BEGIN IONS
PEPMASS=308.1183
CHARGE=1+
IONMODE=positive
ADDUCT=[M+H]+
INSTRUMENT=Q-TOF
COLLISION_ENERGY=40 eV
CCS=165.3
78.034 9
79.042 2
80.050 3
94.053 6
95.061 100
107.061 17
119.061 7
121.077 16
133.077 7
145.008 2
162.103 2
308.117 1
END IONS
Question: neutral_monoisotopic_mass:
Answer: 307.1103
Question: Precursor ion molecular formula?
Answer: C13H18N5O2S+
Question: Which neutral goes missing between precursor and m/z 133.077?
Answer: C5H9N3O2S
Question: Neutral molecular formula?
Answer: C13H17N5O2S
Question: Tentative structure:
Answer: Cn1nccc1S(=O)(=O)N1CCN(c2ccccn2)CC1
